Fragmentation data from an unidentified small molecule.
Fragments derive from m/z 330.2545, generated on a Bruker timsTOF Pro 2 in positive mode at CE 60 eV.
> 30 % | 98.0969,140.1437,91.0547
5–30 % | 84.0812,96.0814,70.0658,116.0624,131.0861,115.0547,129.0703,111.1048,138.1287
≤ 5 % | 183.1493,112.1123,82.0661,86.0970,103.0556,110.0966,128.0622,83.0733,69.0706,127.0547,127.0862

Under [M+H]+, neutral M equals 330.2545 - 1.0073 = 329.2472 Da.
Q: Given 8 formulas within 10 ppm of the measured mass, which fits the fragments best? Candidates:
C20H31N3O +1.6 ppm, 98%
C17H32FN3O2 -1.9 ppm, 77%
C18H36NO2P -3.5 ppm, 75%
C13H28FN9 +6.2 ppm, 91%
C17H35N3OS -8.7 ppm, 72%
Chosen: C20H31N3O. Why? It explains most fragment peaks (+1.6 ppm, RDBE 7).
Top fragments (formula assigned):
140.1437 C9H18N+, loss of C11H14N2O
116.0624 C9H8+, loss of C11H24N3O
98.0969 C6H12N+, loss of C14H20N2O
96.0814 C6H10N+, loss of C14H22N2O
91.0547 C7H7+, loss of C13H25N3O; benzyl/tropylium
84.0812 C5H10N+, loss of C15H22N2O; tetrahydropyridinium (piperidine type)
70.0658 C4H8N+, loss of C16H24N2O
Pieces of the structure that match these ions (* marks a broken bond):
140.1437 *C1CCN(CCCC)CC1
116.0624 *CC(C*)c1ccccc1
96.0814 *CN1CCC(*)CC1
91.0547 *C(*)c1ccccc1
Answer: C20H31N3O, CCCCN1CCC(NC(=O)NC2CC(c3ccccc3)C2)CC1
